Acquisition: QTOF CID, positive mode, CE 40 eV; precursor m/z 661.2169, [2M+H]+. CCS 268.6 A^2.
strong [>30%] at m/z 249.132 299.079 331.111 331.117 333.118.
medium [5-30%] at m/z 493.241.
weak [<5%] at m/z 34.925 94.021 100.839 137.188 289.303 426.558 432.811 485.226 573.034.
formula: C17H18N2O3S
fragments: 331.111 C17H19N2O3S+
smiles: C(Oc1ccnc2cc(OC)ccc12)c1csc(C(C)OC)n1
name: 7-methoxy-4-{[2-(1-methoxyethyl)-1,3-thiazol-4-yl]methoxy}quinoline
